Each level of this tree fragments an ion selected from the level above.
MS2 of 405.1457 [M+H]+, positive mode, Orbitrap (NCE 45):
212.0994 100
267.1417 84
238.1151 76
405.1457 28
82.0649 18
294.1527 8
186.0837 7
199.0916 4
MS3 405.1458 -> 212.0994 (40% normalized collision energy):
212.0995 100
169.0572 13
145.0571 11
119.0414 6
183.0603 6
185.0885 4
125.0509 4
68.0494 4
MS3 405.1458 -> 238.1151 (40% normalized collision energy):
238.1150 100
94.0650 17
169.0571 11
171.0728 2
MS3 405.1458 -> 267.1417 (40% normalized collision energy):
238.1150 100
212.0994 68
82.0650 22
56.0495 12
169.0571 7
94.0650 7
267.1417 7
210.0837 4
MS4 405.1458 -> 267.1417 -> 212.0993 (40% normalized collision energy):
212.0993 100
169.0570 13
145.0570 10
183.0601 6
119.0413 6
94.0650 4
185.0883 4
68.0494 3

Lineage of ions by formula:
C16H18F5N6O+ -(C6H6F3N3O)-> C10H12F2N3+
C16H18F5N6O+ -(C4H4F3N3O)-> C12H14F2N3+
C16H18F5N6O+ -(C3HF3N2O)-> C13H17F2N4+ -(C3H5N)-> C10H12F2N3+
1. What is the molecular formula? C16H17F5N6O
2. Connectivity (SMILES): FC(F)c1cc(N2CCN(Cc3nnc(C(F)(F)F)o3)CC2)nc(C2CC2)n1
